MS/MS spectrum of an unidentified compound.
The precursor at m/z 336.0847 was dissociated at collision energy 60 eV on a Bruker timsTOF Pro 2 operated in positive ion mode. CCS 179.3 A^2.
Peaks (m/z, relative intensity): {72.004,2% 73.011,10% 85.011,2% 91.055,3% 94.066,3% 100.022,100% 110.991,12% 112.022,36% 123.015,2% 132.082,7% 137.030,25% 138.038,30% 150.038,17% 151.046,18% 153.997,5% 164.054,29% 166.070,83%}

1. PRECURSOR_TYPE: [M+H]+
2. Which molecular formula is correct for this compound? C15H17N3O2S2
3. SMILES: Cc1csc(C2(NC(=O)c3ccc(C(N)=O)s3)CCCC2)n1
